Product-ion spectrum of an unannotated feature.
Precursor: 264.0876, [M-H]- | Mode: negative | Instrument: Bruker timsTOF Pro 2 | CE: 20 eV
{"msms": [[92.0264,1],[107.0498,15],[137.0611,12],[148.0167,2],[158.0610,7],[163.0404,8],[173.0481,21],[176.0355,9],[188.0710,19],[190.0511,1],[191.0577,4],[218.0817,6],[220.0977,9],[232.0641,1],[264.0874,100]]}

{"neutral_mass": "265.0950", "precursor_ion": "C13H14NO5-", "fragments": "220.0977 C12H14NO3-, 188.0710 C11H10NO2-, 176.0355 C9H6NO3-, 173.0481 C10H7NO2-, 163.0404 C9H7O3-, 158.0610 C10H8NO-, 137.0611 C8H9O2-, 107.0498 C7H7O-", "formula": "C13H15NO5", "rdbe": "7", "smiles": "COc1ccc(C(=O)NC2(C(=O)O)CC2)c(OC)c1"}
